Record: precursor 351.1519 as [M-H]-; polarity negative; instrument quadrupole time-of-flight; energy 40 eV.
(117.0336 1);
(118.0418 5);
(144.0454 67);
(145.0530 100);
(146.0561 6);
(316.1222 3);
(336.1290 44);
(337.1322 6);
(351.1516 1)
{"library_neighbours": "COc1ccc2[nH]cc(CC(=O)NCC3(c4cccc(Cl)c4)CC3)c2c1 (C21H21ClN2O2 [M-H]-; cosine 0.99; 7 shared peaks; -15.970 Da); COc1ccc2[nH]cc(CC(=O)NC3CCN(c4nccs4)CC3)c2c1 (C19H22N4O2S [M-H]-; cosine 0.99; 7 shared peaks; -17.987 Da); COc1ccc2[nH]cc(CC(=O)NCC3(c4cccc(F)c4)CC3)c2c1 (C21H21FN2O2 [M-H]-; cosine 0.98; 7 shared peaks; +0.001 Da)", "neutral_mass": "352.1587", "formula": "C21H21FN2O2", "smiles": "COc1ccc2[nH]cc(CC(=O)NCC3(c4ccccc4F)CC3)c2c1", "name": "N-{[1-(2-fluorophenyl)cyclopropyl]methyl}-2-(5-methoxy-1H-indol-3-yl)acetamide"}
